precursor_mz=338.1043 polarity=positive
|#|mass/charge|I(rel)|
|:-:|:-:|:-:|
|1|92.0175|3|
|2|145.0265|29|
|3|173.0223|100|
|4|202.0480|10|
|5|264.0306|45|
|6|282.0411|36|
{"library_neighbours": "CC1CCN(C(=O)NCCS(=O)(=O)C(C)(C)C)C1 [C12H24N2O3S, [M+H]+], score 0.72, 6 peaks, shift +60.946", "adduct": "[M+H]+", "candidate_formulas": "C18H16N3O2P (-2.9 ppm), C14H18F3NO3S (+3.2 ppm), C20H19NS2 (+3.4 ppm); 75 CHNOPSFCl formulas within 10 ppm", "formula": "C14H18F3NO3S", "fragments": "282.0411 C10H11F3NO3S+, 264.0306 C10H9F3NO2S+, 145.0265 C7H4F3+", "groups": "amide; sulfone; benzene ring; trifluoromethyl", "smiles": "CC(C)(C)S(=O)(=O)CCNC(=O)c1cccc(C(F)(F)F)c1", "instrument": "Bruker timsTOF Pro 2", "collision_energy": "stepped 20/40/60 eV", "ccs": "175.2"}
